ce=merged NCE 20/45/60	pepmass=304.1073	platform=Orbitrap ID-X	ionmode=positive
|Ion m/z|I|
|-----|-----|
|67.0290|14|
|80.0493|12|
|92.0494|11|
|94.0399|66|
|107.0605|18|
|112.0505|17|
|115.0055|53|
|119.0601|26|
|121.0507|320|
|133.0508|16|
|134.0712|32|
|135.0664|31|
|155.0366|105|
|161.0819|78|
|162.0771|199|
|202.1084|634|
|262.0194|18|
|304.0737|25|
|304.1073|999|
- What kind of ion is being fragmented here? [M+H]+
- Computed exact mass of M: 303.0999
- Annotate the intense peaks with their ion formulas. 202.1084 C10H12N5+; 162.0771 C7H8N5+; 161.0819 C8H9N4+; 155.0366 C7H8ClN2+; 135.0664 C6H7N4+; 134.0712 C7H8N3+; 121.0507 C5H5N4+; 115.0055 C4H4ClN2+
- What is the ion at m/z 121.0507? C5H5N4+
- Precursor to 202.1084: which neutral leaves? C3H3ClN2
- Formula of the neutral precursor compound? C13H14ClN7
- Functional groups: pyrazole; aryl chloride
- What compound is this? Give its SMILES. Cc1nnc2c(N3CC(Cn4cc(Cl)cn4)C3)nccn12
